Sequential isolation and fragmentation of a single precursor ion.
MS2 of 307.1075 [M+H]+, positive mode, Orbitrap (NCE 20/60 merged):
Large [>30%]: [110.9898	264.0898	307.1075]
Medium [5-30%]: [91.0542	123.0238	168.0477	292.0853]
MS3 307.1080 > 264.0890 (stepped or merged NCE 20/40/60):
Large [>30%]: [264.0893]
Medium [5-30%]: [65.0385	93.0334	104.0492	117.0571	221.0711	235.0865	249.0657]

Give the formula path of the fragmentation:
C18H15N2O3+ -(C2H3O)-> C16H12N2O2+
{"formula": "C18H14N2O3", "smiles": "COc1ccc(-c2nc3c(=O)n(C)c4ccccc4c3o2)cc1", "name": "2-(4-methoxyphenyl)-5-methyl[1,3]oxazolo[4,5-c]quinolin-4(5H)-one"}
